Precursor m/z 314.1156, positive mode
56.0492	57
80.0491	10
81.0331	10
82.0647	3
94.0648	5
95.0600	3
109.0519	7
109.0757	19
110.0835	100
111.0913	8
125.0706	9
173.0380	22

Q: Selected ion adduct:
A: [M+H]+
Q: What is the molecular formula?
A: C13H19N3O4S
Q: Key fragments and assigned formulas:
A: 173.0380 C6H9N2O2S+, 110.0835 C6H10N2+, 109.0757 C6H9N2+, 80.0491 C5H6N+, 56.0492 C3H6N+
Q: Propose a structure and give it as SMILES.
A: C(NS(=O)(=O)c1c(C)nn(C)c1C)C(OC)c1ccco1
Q: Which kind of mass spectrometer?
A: Orbitrap ID-X
Q: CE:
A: NCE 60
